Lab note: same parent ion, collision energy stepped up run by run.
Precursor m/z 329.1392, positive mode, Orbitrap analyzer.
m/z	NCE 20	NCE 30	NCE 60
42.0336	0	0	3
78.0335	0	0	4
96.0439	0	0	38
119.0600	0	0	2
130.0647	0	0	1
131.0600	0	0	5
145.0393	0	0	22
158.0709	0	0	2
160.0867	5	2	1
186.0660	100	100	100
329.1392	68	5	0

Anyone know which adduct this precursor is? [M+H]+
Fragment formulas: 186.0660 C10H8N3O+
So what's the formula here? C20H16N4O
Structure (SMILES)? Cc1c(C(=O)Nc2ccc3ccccc3c2)cnn1-c1ccccn1
